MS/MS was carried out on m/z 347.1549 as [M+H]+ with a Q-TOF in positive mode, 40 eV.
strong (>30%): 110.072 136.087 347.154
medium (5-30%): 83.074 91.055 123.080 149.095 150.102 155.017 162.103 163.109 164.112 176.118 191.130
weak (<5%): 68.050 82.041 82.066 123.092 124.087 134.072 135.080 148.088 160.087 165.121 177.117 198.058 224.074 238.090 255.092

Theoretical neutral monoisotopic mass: 346.1463. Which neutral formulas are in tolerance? C9H24ClFN8OS (+2.9 ppm), C17H22N4O2S (+3.7 ppm), C11H25Cl2FN6O (+7.3 ppm), C19H23ClN2O2 (+8.1 ppm), C18H23N2O3P (+8.7 ppm); 65 CHNOPSFCl formulas within 10 ppm. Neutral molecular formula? C17H22N4O2S. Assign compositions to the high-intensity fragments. 191.130 C10H15N4+, 136.087 C7H10N3+, 110.072 C5H8N3+. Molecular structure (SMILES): Cc1cccc(S(=O)(=O)N2CCCC(c3nnc4n3CCC4)C2)c1.
